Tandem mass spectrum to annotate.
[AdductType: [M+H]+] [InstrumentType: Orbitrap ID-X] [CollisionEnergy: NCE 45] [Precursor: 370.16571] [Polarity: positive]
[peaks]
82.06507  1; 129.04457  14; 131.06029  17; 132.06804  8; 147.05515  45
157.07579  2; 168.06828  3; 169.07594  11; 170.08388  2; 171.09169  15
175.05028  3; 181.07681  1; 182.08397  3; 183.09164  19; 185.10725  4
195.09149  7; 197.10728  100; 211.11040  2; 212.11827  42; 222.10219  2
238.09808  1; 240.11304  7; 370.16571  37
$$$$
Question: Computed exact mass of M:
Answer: 369.1590
Question: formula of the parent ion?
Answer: C22H20N5O+
Question: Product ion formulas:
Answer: 212.11827 C13H14N3+; 197.10728 C13H13N2+; 183.09164 C12H11N2+; 171.09169 C11H11N2+; 131.06029 C8H7N2+
Question: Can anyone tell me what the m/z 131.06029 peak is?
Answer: C8H7N2+
Question: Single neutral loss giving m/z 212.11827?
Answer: C9H6N2O
Question: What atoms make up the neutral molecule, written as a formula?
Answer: C22H19N5O
Question: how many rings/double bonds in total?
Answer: 16
Question: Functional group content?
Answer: amide; benzene ring; pyridine; piperidine
Question: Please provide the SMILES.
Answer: O=C(c1cnc2ccccc2n1)N1CCC(c2ccc3cccnc3n2)CC1
